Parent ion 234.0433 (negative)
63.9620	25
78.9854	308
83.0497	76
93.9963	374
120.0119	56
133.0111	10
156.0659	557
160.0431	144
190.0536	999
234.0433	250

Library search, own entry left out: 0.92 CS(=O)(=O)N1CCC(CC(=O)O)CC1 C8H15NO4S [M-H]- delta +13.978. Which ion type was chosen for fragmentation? [M-H]-. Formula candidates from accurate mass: C9H14FNOS2 (+2.1 ppm), C11H10ClN3O (-2.8 ppm), C8H13NO5S (-3.7 ppm), C12H5N5O (+5.0 ppm); 8 CHNOPSFCl formulas within 5 ppm. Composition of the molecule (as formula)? C8H13NO5S. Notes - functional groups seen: carboxylic acid, sulfonamide, pyrrolidine. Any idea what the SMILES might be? CS(=O)(=O)N1CC2COCC2(C(=O)O)C1. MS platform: Orbitrap ID-X. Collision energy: 30% (normalized).
